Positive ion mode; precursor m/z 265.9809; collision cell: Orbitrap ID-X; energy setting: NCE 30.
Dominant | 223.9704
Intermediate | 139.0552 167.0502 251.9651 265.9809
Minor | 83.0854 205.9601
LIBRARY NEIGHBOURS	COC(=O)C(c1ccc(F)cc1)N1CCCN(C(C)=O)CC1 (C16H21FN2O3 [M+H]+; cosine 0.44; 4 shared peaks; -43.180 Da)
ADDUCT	[M+H]+
FORMULA	C11H8BrNO2
FRAGMENTS	251.9651 C10H7BrNO2+, 223.9704 C9H7BrNO+, 205.9601 C9H5BrN+
SMILES	c1cc(Br)c2ccc(C(=O)OC)nc2c1
